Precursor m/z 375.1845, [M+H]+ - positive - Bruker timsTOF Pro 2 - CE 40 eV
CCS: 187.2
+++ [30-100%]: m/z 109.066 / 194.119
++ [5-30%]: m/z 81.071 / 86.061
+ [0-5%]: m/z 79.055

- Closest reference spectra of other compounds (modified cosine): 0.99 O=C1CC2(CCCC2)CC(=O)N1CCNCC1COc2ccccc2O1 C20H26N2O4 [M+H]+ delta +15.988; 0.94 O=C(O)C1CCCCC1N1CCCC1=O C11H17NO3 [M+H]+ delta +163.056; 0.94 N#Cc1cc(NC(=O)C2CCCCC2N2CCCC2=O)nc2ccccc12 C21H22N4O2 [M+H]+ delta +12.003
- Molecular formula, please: C21H27ClN2O2
- Which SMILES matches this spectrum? O=C(C1CCCCC1N1CCCC1=O)N1CC(Cc2ccccc2Cl)C1
- Identity: rac-1-[(1R,2S)-2-{3-[(2-chlorophenyl)methyl]azetidine-1-carbonyl}cyclohexyl]pyrrolidin-2-one
